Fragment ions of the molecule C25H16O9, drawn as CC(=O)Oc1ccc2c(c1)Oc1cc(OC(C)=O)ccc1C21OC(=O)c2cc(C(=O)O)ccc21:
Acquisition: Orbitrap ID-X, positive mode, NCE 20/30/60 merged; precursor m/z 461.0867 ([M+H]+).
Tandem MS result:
ion 119.0849: 0.03, ion 331.0596: 0.03 <C20H11O5+>,
ion 333.0756: 0.03 <C20H13O5+>, ion 377.0654: 1.00 <C21H13O7+>,
ion 419.0757: 0.41 <C23H15O8+>, ion 461.0858: 0.04 <C25H17O9+>
